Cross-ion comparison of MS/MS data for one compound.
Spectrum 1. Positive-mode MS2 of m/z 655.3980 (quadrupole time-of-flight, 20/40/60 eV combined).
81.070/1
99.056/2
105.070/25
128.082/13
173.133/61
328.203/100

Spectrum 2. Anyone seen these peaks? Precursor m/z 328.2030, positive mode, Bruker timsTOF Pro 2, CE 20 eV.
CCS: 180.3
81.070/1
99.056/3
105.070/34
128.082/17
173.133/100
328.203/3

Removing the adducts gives 327.1954 from 655.3980 as [2M+H]+, 327.1957 from 328.2030 as [M+H]+.
1. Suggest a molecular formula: C19H25N3O2
2. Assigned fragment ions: from the [M+H]+ precursor, 173.133 C13H17+, 128.082 C5H10N3O+, 105.070 C8H9+, 99.056 C4H7N2O+
3. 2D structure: CCc1nnc(CNC(=O)C2(c3ccccc3C)CCCCC2)o1
